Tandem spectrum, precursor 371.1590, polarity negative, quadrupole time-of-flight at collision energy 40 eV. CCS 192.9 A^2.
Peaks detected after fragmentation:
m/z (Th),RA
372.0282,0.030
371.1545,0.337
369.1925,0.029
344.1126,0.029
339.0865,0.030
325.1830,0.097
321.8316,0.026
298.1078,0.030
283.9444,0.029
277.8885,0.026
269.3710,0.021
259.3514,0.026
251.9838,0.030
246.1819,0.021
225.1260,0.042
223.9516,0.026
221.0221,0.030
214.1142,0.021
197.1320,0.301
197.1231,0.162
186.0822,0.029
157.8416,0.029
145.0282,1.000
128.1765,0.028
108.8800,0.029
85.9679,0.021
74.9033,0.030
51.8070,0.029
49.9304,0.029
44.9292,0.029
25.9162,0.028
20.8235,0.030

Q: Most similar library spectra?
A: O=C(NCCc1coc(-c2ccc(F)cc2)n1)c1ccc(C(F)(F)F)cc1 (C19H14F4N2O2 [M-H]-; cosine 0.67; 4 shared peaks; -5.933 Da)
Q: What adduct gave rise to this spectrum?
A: [M-H]-
Q: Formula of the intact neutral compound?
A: C18H23F3N2O3
Q: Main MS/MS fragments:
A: 298.1078 C15H15F3NO2-, 225.1260 C11H17N2O3-, 145.0282 C7H4F3-
Q: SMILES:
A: CC(C)C1CC(NC(=O)CNC(=O)c2ccc(C(F)(F)F)cc2)CCO1
